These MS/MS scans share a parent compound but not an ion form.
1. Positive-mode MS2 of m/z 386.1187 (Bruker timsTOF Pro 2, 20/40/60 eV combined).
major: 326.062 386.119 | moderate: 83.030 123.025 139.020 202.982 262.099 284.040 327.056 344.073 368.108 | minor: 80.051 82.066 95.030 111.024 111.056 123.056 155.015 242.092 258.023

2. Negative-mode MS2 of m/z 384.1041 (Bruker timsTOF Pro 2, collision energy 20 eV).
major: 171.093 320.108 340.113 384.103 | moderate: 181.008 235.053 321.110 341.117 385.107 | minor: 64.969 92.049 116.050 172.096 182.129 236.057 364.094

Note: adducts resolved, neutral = 385.1114 from 386.1187 as [M+H]+, 385.1114 from 384.1041 as [M-H]-.
Q: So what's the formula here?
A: C16H20FN3O5S
Q: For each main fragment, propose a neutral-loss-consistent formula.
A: from the [M-H]- precursor, 364.094 C16H18N3O5S-; 340.113 C15H19FN3O3S-; 320.108 C15H18N3O3S-
Q: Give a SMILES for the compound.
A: CC(C)N1C(=O)NC2CN(S(=O)(=O)c3ccc(C(=O)O)cc3F)CCC21
